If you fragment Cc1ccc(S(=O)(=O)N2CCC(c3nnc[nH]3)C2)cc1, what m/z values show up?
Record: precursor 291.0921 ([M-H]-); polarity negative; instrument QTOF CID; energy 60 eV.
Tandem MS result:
94.0419 100
108.0570 76
81.0333 11
135.0660 9
107.0505 6
137.0835 6
